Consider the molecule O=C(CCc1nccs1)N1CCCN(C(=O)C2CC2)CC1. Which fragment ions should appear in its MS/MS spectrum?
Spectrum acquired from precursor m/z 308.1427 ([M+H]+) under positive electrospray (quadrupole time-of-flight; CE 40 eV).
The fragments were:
98.006   11.1
112.022   32.7
140.017   100.0
CCS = 163.9
